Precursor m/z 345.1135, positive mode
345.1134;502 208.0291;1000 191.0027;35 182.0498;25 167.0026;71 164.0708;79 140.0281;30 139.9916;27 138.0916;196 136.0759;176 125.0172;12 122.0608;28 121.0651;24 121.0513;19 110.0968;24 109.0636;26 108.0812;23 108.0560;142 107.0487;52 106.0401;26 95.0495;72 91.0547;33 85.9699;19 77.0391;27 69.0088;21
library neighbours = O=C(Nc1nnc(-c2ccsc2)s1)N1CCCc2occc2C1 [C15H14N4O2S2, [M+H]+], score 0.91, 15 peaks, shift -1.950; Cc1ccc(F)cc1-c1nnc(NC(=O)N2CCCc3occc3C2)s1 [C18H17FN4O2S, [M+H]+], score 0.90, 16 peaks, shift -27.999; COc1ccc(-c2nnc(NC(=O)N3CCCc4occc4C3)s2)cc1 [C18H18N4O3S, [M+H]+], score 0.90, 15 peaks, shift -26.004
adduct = [M+H]+
formula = C15H16N6O2S
rdbe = 11
smiles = Cc1[nH]ncc1-c1nnc(NC(=O)N2CCCc3occc3C2)s1
instrument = Bruker timsTOF Pro 2
collision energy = stepped 20/40/60 eV
ccs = 183.9
